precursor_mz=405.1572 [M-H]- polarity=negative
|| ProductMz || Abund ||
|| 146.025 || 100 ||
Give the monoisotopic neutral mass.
406.1641
What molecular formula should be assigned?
C22H22N4O4
Fragment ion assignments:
146.025 C8H4NO2-
What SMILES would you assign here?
NC(=O)c1ccc(N2CCCC2)c(NC(=O)CCN2C(=O)c3ccccc3C2=O)c1
Identify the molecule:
3-[3-(1,3-dioxo-2,3-dihydro-1H-isoindol-2-yl)propanamido]-4-(pyrrolidin-1-yl)benzamide
Which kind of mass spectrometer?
Bruker timsTOF Pro 2
Which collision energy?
60 eV
CCS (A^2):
188.8
